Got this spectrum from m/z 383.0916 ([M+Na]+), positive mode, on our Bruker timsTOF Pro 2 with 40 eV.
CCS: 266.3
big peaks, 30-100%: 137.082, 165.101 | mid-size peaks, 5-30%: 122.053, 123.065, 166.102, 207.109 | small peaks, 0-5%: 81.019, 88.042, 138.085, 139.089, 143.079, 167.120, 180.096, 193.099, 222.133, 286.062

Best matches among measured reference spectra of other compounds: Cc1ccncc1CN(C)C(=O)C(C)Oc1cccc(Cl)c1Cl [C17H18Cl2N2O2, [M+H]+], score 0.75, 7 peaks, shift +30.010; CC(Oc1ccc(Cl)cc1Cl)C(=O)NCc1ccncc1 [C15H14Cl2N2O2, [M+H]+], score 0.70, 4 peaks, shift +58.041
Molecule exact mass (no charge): 360.1007
Possible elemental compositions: C12H15ClF2N8O (-0.4 ppm), C13H18F5N2O2P (-0.6 ppm), C13H23Cl2FN2O4 (+1.4 ppm), C16H22Cl2N2O3 (+4.5 ppm), C11H20Cl2F2N6O (-5.5 ppm); 113 CHNOPSFCl formulas within 10 ppm
What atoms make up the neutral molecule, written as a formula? C16H22Cl2N2O3
SMILES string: CC(C)(C)NC(=O)CN(C)C(=O)C(C)Oc1ccc(Cl)cc1Cl
